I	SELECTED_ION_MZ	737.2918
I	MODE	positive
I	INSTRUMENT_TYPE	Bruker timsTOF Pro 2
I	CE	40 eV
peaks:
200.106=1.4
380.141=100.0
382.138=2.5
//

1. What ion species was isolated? [2M+Na]+
2. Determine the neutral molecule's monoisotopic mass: 357.1511
3. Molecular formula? C19H23N3O2S
